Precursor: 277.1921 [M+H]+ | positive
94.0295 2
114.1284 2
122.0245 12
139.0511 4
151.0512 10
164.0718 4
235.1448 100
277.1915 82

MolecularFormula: C16H24N2O2. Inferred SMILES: CCC1(CC)CN(C(=O)c2ccc(OC(C)C)cn2)C1. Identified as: 2-(3,3-diethylazetidine-1-carbonyl)-5-(propan-2-yloxy)pyridine. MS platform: Bruker timsTOF Pro 2. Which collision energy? 20 eV.
